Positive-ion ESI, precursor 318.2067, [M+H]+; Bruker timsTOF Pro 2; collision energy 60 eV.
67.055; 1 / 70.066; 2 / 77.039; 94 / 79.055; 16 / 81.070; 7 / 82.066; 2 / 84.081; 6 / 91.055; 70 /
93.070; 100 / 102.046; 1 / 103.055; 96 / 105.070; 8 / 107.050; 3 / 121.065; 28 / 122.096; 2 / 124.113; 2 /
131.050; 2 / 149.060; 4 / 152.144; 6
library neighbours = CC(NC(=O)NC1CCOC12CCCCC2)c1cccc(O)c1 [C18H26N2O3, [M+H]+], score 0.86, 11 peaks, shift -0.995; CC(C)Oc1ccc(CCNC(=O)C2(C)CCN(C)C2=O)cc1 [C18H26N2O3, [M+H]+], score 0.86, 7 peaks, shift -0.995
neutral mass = 317.1991
candidate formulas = C19H27NO3 (+1.0 ppm), C12H27N7OS (-1.1 ppm), C13H28N5O2P (+4.3 ppm), C12H24FN7O2 (+5.9 ppm); 13 CHNOPSFCl formulas within 10 ppm
formula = C19H27NO3
diagnostic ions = 91.055 = benzyl/tropylium; 84.081 = tetrahydropyridinium (piperidine type); 77.039 = phenyl
name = rac-2-[(3R,4R)-3-cyclopentyl-4-hydroxypiperidin-1-yl]-2-(2-methylphenyl)acetic acid
smiles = Cc1ccccc1C(C(=O)O)N1CCC(O)C(C2CCCC2)C1
